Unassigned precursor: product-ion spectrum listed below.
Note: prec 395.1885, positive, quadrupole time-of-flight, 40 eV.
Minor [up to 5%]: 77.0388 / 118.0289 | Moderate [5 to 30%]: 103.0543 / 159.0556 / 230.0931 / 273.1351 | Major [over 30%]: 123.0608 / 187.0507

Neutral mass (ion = [M+H]+): 395.1885 - 1.0073 = 394.1812 Da.
Accurate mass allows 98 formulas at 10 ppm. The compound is C22H23FN4O2 (+1.8 ppm, 13 rings plus double bonds).
Top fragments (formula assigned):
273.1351 C14H17N4O2+, loss of C8H7F
230.0931 C12H12N3O2+, loss of C10H12FN
187.0507 C10H7N2O2+, loss of C12H17FN2
159.0556 C9H7N2O+, loss of C13H17FN2O
123.0608 C8H8F+, loss of C14H16N4O2
103.0543 C8H7+, loss of C14H17FN4O2
The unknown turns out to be 1-[1-(3-fluorophenyl)ethyl]-4-[3-(5-methyl-1,3,4-oxadiazol-2-yl)benzoyl]piperazine; its formula is C22H23FN4O2 and its SMILES is Cc1nnc(-c2cccc(C(=O)N3CCN(C(C)c4cccc(F)c4)CC3)c2)o1.
